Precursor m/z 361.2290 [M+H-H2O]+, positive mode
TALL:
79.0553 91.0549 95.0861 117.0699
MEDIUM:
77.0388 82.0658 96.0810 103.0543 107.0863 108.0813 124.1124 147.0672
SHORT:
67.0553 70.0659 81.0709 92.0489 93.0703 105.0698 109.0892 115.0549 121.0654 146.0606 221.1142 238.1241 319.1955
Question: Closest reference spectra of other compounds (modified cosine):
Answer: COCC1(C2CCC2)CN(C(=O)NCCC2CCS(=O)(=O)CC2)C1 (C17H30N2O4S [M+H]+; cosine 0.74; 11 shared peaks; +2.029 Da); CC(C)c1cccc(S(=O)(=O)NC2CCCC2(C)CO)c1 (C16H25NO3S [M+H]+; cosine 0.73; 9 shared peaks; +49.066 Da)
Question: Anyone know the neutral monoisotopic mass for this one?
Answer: 378.2307
Question: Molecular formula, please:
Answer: C24H30N2O2
Question: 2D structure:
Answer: O=C(NCC(Cc1ccccc1)c1ccccc1)N1CCC(O)(C2CC2)CC1
Question: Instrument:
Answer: Bruker timsTOF Pro 2
Question: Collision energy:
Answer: 40 eV
Question: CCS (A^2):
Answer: 197.9
